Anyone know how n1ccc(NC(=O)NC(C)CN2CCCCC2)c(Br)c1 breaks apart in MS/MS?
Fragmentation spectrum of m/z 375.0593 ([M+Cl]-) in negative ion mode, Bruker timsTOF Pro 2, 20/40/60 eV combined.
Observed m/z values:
TALL: 170.9562 [C5H4BrN2-], 339.0816 [C14H20BrN4O-] | MEDIUM: 91.0289 [C5H3N2-]
Collision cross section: 192.7
